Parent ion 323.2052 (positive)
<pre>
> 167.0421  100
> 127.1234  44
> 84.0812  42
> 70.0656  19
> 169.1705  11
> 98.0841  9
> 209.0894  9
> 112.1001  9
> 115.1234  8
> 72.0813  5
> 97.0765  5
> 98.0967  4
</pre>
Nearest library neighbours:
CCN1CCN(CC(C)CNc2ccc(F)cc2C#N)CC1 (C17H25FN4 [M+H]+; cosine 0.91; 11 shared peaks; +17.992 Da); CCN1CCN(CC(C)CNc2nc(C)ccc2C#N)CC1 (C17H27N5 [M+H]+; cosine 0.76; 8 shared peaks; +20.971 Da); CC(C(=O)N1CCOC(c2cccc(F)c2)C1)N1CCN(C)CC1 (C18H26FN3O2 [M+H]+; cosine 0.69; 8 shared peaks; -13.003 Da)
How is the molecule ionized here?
[M+H]+
Formula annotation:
C17H24F2N4
Which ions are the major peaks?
209.0894 C11H11F2N2+; 169.1705 C10H21N2+; 167.0421 C8H5F2N2+; 127.1234 C7H15N2+; 112.1001 C6H12N2+; 98.0841 C5H10N2+; 84.0812 C5H10N+; 70.0656 C4H8N+
Give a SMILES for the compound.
CCN1CCN(CC(C)CNc2c(F)cc(C#N)cc2F)CC1
Which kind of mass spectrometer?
Bruker timsTOF Pro 2
CE:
40 eV
CCS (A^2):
178.8
